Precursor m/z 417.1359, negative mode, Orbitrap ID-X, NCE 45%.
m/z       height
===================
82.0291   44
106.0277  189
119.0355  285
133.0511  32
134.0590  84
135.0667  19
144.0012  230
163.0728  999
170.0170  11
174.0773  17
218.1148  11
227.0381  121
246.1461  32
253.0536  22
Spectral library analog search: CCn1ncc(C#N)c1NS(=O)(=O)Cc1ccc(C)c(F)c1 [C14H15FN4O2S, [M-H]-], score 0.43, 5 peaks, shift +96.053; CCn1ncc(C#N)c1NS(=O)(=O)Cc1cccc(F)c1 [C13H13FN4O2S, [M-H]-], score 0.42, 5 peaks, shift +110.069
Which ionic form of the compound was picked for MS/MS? [M-H]-
Candidate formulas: C18H20ClFN8O (-0.2 ppm), C18H19F5N4O2 (+0.9 ppm), C14H24F6O7 (+1.3 ppm), C16H30ClF2N2O2PS (+2.3 ppm); 96 CHNOPSFCl formulas within 5 ppm
Which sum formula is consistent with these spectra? C18H20ClFN8O
Peak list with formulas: 246.1461 C11H16N7-
Deduced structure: c1(F)ccc(NC(=O)CN2CCN(c3ncnc4c3nnn4CC)CC2)cc1Cl
